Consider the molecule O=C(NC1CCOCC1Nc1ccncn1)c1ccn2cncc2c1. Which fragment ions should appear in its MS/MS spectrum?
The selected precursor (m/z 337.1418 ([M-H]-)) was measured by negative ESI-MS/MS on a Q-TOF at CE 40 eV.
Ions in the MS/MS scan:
91.0304 5 C5H3N2-
94.0417 65 C4H4N3-
117.0463 100 C7H5N2-
131.0624 3 C8H7N2-
138.0661 3 C6H8N3O-
146.0699 4
146.0730 4 C8H8N3-
160.0498 3
176.0832 5 C9H10N3O-
191.0947 2 C9H11N4O-
212.0822 8 C12H10N3O-
219.0885 54 C10H11N4O2-
219.0970 9
337.1403 16 C17H17N6O2-
CCS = 184.3
